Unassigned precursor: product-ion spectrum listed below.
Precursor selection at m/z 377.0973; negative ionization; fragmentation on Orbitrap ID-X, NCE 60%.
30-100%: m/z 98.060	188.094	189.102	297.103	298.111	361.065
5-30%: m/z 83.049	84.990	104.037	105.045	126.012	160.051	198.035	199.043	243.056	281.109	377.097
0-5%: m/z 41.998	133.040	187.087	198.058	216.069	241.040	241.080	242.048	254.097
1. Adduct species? [M-H]-
2. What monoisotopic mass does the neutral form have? 378.1050
3. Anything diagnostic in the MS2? 41.998 = cyanate
4. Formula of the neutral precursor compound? C18H19FN2O4S
5. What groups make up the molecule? lactam; methoxy; aniline nitrogen; sulfonamide; benzene ring; aryl fluoride
6. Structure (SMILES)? C1CCCN(c2ccc(NS(=O)(=O)c3cc(F)ccc3OC)cc2)C1=O
